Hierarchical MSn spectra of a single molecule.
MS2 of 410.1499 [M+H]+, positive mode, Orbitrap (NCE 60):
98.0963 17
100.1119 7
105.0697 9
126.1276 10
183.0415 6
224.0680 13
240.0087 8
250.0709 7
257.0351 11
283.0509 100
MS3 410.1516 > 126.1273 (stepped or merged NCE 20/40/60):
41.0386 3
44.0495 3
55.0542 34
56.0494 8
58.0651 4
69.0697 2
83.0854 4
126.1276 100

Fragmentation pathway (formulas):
C20H23F3N3OS+ -(C12H7F3N2OS)-> C8H16N+
What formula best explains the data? C20H22F3N3OS. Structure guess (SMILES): CC1CCCN(C(=O)C(C)Sc2nc(-c3ccccc3)cc(C(F)(F)F)n2)C1.
